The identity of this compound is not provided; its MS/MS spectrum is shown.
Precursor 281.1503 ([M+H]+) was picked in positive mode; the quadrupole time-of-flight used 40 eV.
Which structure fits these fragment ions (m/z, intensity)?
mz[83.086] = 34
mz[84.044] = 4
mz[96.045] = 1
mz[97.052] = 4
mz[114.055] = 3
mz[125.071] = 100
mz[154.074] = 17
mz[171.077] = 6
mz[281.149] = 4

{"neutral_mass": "280.1423", "precursor_ion": "C14H21N2O4+", "fragments": "171.077 C7H11N2O3+; 154.074 C7H10N2O2+; 125.071 C6H9N2O+; 83.086 C6H11+", "formula": "C14H20N2O4", "rdbe": "6", "smiles": "Cn1c(COC(=O)C2(C)CCCC2)cc(=O)n(C)c1=O"}
